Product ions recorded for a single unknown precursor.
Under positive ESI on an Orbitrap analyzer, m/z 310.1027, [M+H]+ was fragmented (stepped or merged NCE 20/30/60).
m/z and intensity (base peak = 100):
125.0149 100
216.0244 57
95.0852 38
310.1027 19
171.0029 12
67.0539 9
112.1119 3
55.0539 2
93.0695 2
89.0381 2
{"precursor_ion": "C16H21ClNOS+", "fragments": "216.0244 C9H11ClNOS+; 125.0149 C7H6Cl+; 95.0852 C7H11+", "diagnostic_ions": "125.0149 = chlorobenzyl", "formula": "C16H20ClNOS", "rdbe": "7", "groups": "amide, thioether, benzene ring, aryl chloride", "smiles": "O=C(CSCc1ccccc1Cl)NC1CC2CCC1C2", "name": "N-bicyclo[2.2.1]hept-2-yl-2-[(2-chlorobenzyl)sulfanyl]acetamide"}
